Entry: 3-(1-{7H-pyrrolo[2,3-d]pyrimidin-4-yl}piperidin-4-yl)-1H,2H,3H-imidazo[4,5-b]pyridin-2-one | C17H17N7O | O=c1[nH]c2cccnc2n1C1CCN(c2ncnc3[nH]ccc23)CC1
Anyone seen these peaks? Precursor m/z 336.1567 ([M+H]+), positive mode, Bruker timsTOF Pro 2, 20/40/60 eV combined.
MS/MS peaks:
STRONG	147.067 [C7H7N4+] 336.157 [C17H18N7O+]
MEDIUM	118.040 [C6H4N3+] 136.051 [C6H6N3O+] 173.083 [C9H9N4+] 201.114 [C11H13N4+] 202.109
Collision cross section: 177.9
